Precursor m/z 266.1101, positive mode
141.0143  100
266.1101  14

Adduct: [M+H]+
Formula: C13H13F2N3O
Precursor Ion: C13H14F2N3O+
Rdbe: 8
Smiles: CCc1[nH]nc(NC(=O)c2c(F)cccc2F)c1C
Instrument: Orbitrap ID-X
Collision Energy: NCE 20
